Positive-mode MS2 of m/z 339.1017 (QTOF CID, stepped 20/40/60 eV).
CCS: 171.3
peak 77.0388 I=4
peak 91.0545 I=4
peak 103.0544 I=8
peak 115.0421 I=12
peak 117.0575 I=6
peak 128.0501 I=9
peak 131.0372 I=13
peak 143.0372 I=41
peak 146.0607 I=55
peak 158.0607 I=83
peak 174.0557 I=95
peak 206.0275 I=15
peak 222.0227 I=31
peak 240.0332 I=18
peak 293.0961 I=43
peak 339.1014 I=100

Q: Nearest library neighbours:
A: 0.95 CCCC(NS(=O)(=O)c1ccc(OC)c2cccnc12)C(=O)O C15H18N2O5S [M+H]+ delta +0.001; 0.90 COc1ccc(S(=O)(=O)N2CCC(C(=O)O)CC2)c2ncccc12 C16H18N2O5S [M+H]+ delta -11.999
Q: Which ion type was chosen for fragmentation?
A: [M+H]+
Q: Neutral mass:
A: 338.0936
Q: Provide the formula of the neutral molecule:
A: C15H18N2O5S
Q: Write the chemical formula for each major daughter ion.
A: 293.0961 C14H17N2O3S+, 158.0607 C10H8NO+, 146.0607 C9H8NO+
Q: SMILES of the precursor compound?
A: COc1ccc(S(=O)(=O)NC(C(=O)O)C(C)C)c2ncccc12
